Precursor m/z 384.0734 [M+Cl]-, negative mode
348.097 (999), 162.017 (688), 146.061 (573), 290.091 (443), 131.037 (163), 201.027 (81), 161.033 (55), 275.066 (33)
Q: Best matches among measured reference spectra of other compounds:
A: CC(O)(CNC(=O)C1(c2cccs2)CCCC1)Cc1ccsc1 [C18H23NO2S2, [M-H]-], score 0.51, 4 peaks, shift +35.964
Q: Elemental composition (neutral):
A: C17H14F3N3O2
Q: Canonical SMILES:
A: Cn1ccc2c(OCC(=O)Nc3ccc(C(F)(F)F)nc3)cccc21
Q: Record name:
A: EiM08-38345
Q: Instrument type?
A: Orbitrap ID-X, MSn scans merged into one pseudo-MS2
Q: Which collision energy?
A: merged NCE 15/20/40/60
